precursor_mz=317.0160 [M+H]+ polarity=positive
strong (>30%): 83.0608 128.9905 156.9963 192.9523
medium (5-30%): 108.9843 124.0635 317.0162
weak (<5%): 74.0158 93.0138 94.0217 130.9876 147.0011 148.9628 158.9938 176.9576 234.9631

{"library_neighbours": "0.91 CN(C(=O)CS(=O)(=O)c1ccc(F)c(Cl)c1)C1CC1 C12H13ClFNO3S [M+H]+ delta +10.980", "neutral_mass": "316.0085", "formula": "C12H10ClFN2O3S", "fragments": "192.9523 C6H3ClFO2S+; 128.9905 C6H3ClF+; 124.0635 C6H8N2O+; 108.9843 C6H2Cl+; 83.0608 C4H7N2+", "groups": "sulfone; benzene ring; aryl fluoride; aryl chloride", "smiles": "O=S(=O)(Cc1nc(C2CC2)no1)c1ccc(F)c(Cl)c1", "name": "5-[(3-chloro-4-fluorobenzenesulfonyl)methyl]-3-cyclopropyl-1,2,4-oxadiazole", "instrument": "Bruker timsTOF Pro 2", "collision_energy": "20/40/60 eV combined", "ccs": "168.8"}
